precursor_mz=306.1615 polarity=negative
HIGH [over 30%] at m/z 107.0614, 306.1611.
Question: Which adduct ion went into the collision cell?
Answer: [M-H]-
Question: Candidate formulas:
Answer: C19H21N3O (+1.0 ppm), C14H21F4N3 (+5.3 ppm), C12H18FN9 (+6.0 ppm), C14H27FNO3P (-8.1 ppm), C13H26ClN3O3 (+8.2 ppm); 17 CHNOPSFCl formulas within 10 ppm
Question: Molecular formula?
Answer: C19H21N3O
Question: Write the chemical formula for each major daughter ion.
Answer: 107.0614 C6H7N2-
Question: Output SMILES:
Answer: Cc1cc(NC(=O)N2CCC(=Cc3ccccc3)CC2)ccn1
Question: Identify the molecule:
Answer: N-(2-methylpyridin-4-yl)-4-(phenylmethylidene)piperidine-1-carboxamide
Question: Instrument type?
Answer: Bruker timsTOF Pro 2
Question: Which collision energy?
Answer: 20 eV
Question: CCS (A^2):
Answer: 186.1
